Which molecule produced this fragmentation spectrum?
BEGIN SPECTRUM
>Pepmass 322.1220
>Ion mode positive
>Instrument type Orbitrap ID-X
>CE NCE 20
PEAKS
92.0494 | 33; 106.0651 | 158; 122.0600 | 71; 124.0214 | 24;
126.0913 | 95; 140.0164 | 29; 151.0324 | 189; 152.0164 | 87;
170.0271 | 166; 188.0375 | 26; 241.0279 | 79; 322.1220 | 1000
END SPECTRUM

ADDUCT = [M+H]+
FORMULA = C15H19N3O3S
SMILES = CC1CCN(C(=O)C2=NN(C)c3ccccc3S2(=O)=O)CC1
